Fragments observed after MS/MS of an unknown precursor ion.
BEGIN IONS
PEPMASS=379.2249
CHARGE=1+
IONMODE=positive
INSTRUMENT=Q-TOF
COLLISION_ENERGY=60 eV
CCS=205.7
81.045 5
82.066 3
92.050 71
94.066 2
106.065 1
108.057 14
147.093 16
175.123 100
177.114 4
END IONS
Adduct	[M+H]+
Formula	C21H26N6O
Smiles	CC(C)c1nnc2ccc(NC(=O)C3CCCCN3Cc3ccncc3)cn12
